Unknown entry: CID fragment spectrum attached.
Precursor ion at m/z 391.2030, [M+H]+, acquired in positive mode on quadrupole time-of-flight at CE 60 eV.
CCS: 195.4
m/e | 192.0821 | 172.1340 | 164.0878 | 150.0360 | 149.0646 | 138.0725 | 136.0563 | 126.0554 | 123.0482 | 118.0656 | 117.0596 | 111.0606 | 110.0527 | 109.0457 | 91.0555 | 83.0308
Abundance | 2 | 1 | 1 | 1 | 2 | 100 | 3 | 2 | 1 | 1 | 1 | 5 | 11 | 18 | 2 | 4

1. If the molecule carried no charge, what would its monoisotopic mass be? 390.1955
2. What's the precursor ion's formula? C21H28FN2O4+
3. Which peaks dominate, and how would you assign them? 138.0725 C8H9FN+; 110.0527 C7H7F+; 109.0457 C7H6F+
4. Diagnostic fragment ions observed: 109.0457 = fluorobenzyl
5. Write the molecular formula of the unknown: C21H27FN2O4
6. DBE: 9
7. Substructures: amide; lactam; benzene ring; aryl fluoride
8. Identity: 4-{3,8-dioxa-11-azaspiro[5.6]dodecane-11-carbonyl}-1-(3-fluoro-4-methylphenyl)pyrrolidin-2-one
9. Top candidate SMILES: Cc1ccc(N2CC(C(=O)N3CCOCC4(CCOCC4)C3)CC2=O)cc1F
